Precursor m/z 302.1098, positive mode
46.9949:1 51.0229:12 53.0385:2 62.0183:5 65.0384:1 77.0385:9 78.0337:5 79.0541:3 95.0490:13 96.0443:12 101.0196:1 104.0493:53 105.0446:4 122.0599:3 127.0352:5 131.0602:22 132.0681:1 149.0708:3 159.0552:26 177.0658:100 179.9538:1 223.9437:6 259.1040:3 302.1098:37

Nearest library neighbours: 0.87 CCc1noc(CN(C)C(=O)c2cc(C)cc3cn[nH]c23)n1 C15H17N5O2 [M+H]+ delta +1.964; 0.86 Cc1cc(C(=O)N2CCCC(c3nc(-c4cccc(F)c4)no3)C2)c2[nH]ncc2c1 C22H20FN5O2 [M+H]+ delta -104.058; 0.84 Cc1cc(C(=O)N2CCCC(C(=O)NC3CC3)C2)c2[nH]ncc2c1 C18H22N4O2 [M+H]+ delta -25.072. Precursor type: [M+H]+. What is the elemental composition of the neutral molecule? C16H13F2N3O. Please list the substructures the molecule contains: amide; benzene ring; pyridine; imidazole; aryl fluoride. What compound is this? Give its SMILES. c1c(C(=O)NCc2cc(F)cc(F)c2)nc2c(C)cccn12. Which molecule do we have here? N-[(3,5-DIFLUOROPHENYL)METHYL]-8-METHYLIMIDAZO[1,2-A]PYRIDINE-2-CARBOXAMIDE. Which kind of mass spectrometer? Orbitrap ID-X, MSn scans merged into one pseudo-MS2. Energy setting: merged NCE 20/30/40/60.
